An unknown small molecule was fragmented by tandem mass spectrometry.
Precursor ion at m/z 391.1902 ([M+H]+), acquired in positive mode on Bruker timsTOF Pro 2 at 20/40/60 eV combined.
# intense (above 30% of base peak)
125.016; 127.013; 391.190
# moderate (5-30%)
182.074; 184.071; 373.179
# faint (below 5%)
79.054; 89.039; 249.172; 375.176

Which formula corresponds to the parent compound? C20H27ClN4O2
What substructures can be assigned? amide; alcohol; tertiary amine; benzene ring; pyrazole; aryl chloride
What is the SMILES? c1cc(CN(CC)CC(=O)NC2CC(Cn3cccn3)CC2O)ccc1Cl
